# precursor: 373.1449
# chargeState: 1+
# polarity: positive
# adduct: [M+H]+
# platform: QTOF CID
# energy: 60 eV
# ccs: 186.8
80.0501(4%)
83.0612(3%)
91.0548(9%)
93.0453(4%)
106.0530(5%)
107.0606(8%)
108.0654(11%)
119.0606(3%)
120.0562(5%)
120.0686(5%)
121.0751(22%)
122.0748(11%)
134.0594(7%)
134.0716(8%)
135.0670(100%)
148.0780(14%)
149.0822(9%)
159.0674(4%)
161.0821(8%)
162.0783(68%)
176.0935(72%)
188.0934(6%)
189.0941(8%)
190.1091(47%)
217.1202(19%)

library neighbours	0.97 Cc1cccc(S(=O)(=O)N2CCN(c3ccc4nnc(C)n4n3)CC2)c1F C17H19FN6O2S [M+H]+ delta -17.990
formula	C17H20N6O2S
groups	sulfonamide; benzene ring; piperazine
smiles	Cc1cccc(S(=O)(=O)N2CCN(c3ccc4nnc(C)n4n3)CC2)c1
